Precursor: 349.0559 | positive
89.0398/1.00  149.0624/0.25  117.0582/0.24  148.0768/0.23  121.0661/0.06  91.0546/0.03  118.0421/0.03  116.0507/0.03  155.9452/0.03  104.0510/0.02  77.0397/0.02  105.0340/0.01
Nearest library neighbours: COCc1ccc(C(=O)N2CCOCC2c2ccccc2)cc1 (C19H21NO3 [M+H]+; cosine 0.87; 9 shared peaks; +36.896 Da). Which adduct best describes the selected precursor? [M+H]+. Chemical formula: C16H17BrN2O2. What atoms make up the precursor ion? C16H18BrN2O2+. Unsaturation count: 9. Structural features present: amide; methoxy; benzene ring; pyridine; aryl bromide. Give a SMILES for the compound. CCN(C(=O)c1ccc(COC)cc1)c1ccc(Br)cn1. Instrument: Bruker timsTOF Pro 2. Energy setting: 60 eV. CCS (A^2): 176.6.
